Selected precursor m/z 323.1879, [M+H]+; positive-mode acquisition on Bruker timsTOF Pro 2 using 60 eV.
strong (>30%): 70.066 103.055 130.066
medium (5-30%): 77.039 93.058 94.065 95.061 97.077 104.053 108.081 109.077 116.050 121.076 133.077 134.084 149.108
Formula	C19H22N4O
Fragments	130.066 C9H8N+, 103.055 C8H7+, 70.066 C4H8N+
Diagnostic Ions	77.039 = phenyl, 70.066 = pyrrolinium (proline/pyrrolidine immonium)
Smiles	Cc1n[nH]c(C)c1C1CCCN1C(=O)CCc1ccc(C#N)cc1
